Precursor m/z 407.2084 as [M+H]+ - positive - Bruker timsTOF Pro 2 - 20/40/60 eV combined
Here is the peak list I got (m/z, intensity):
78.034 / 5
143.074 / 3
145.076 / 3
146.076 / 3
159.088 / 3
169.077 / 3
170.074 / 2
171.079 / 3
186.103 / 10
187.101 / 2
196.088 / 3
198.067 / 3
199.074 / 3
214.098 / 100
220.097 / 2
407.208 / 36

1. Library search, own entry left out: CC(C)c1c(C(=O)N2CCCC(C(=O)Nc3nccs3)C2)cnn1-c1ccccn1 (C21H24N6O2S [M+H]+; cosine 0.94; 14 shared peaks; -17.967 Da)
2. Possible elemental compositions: C10H25F3N10O4 (-0.3 ppm), C23H26N4O3 (+1.6 ppm), C13H32F2N6O2S2 (+3.7 ppm); 98 CHNOPSFCl formulas within 10 ppm
3. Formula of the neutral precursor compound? C23H26N4O3
4. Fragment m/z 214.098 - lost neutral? C11H15NO2
5. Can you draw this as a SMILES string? COc1cc2c(cc1OC)CN(C(=O)c1cnn(-c3ccccn3)c1C(C)C)CC2
6. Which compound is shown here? 6,7-dimethoxy-2-[5-(propan-2-yl)-1-(pyridin-2-yl)-1H-pyrazole-4-carbonyl]-1,2,3,4-tetrahydroisoquinoline
